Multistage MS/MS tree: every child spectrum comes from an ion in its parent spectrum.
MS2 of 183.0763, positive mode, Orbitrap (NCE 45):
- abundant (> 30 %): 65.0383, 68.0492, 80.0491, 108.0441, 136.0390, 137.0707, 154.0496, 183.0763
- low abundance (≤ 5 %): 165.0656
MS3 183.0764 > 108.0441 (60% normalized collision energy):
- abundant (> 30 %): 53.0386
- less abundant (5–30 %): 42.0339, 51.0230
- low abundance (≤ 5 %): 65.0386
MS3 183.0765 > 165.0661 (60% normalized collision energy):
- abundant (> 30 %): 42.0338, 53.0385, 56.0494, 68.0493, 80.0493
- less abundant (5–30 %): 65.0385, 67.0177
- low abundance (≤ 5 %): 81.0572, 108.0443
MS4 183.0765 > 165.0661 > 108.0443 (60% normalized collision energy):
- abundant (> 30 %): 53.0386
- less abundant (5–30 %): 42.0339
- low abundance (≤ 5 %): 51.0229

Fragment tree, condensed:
C8H11N2O3+ -(C2H5NO2)-> C6H6NO+
C8H11N2O3+ -(H2O)-> C8H9N2O2+ -(C2H3NO)-> C6H6NO+
Which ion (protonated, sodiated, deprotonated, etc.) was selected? [M+H]+. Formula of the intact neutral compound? C8H10N2O3. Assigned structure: Cc1nn(C)c(=O)c(C(=O)O)c1C. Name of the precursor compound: 2,5,6-trimethyl-3-oxo-2,3-dihydropyridazine-4-carboxylic acid.
